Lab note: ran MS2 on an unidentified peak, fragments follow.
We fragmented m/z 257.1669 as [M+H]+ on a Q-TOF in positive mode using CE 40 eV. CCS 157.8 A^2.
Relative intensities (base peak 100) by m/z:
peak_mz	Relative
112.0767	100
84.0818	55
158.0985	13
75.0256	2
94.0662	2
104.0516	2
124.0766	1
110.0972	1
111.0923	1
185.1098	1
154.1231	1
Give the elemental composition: C13H21FN2O2. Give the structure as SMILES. O=C(NCC1CC1)C1CCCN(C(=O)CCF)C1. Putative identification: N-(cyclopropylmethyl)-1-(3-fluoropropanoyl)piperidine-3-carboxamide.
